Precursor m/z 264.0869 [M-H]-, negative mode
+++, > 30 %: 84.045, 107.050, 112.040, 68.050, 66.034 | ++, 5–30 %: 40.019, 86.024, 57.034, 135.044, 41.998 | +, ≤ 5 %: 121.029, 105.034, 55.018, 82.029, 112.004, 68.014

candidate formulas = C8H16ClN5O3 (0.0 ppm), C11H17F2NO2S (-2.4 ppm), C13H15NO5 (-3.2 ppm); 7 CHNOPSFCl formulas within 5 ppm
formula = C13H15NO5
fragments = 112.040 C5H6NO2-; 107.050 C7H7O-; 84.045 C4H6NO-
smiles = O=C(O)C1COCCN1C(=O)OCc1ccccc1
instrument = Orbitrap ID-X
collision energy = NCE 60
